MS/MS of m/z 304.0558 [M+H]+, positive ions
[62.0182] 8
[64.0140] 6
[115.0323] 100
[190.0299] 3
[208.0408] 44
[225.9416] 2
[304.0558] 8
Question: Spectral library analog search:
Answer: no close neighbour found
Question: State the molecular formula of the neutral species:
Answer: C14H10FN3O2S
Question: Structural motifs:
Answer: amide; benzene ring; pyridine; thiazole; aryl fluoride
Question: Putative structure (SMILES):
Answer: Fc1cccc2c(=O)c(C(=O)Nc3ncc(C)s3)c[nH]c12
Question: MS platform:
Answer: Orbitrap ID-X
Question: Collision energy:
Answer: NCE 30%
